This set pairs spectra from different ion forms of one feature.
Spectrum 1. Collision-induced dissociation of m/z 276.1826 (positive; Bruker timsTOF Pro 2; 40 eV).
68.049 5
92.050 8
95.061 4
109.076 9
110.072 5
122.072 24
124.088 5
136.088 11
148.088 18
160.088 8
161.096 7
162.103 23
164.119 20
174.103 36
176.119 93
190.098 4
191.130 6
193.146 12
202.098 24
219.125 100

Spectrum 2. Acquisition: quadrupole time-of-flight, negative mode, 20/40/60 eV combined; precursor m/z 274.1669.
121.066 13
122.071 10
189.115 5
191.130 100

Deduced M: 275.1753 from 276.1826 as [M+H]+; 275.1742 from 274.1669 as [M-H]-.
{"formula": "C14H21N5O", "fragments": "from the [M-H]- precursor, 191.130 C10H15N4-, 189.115 C10H13N4-, 122.071 C6H8N3-", "smiles": "C1(c2nc(C3CCCN(C(=O)NCC=C)C3)n[nH]2)CC1"}
